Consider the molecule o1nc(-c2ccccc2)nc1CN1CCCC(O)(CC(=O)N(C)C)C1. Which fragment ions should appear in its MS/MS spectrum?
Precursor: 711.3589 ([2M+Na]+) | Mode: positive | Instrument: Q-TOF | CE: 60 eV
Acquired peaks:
m/z: 367.175 int: 1000 label: C18H24N4NaO3+; m/z: 221.127 int: 559 label: C10H18N2NaO2+; m/z: 280.106 int: 392 label: C14H15N3NaO2+; m/z: 199.145 int: 334; m/z: 176.069 int: 142 label: C8H11NNaO2+; m/z: 122.058 int: 135 label: C5H9NNaO+; m/z: 181.135 int: 83 label: C10H17N2O+; m/z: 322.116 int: 64 label: C16H17N3NaO3+; m/z: 134.058 int: 39 label: C6H9NNaO+; m/z: 92.994 int: 35 label: C3H2NaO2+; m/z: 169.134 int: 32 label: C9H17N2O+; m/z: 249.122 int: 31; m/z: 134.055 int: 22
